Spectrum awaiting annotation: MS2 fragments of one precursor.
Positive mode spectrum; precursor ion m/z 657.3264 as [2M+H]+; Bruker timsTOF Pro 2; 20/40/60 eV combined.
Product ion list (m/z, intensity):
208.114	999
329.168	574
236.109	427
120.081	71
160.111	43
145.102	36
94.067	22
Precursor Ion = C38H43F2N4O4+
Formula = C19H21FN2O2
Rdbe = 10
Groups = amide; benzene ring
Smiles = CC(C)(F)C(=O)NC(Cc1ccccc1)C(=O)Nc1ccccc1
